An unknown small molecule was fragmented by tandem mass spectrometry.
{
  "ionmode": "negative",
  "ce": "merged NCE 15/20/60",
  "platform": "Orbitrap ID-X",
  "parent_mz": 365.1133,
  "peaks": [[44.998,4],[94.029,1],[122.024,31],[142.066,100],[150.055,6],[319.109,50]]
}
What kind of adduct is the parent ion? [M+HCOO]-
Composition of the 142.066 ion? C10H8N-
Empirical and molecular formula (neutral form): C19H16N2O3
SMILES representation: O=C(Nc1ccc2c(c1)OCCO2)Nc1cccc2ccccc12
